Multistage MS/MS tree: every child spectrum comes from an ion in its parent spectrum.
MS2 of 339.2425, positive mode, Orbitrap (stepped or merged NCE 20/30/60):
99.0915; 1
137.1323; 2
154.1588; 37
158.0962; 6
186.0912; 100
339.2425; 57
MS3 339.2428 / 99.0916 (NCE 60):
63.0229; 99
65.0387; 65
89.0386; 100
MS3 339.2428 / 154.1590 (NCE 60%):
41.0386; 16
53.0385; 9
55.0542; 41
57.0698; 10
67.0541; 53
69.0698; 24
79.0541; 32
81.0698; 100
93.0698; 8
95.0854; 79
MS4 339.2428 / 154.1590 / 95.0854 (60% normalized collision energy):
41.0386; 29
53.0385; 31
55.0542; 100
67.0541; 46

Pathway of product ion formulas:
C22H31N2O+, minus C12H11NO gives C10H20N+, minus C3H9N gives C7H11+
adduct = [M+H]+
formula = C22H30N2O
class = Organoheterocyclic compounds > Quinolines and derivatives
smiles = C1C2CC(C)(C)CC1(C)CN2Cc1c(C)[nH]c2c(C)cccc2c1=O
name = 2,8-dimethyl-3-[(1,3,3-trimethyl-6-azabicyclo[3.2.1]oct-6-yl)methyl]-4-quinolinol
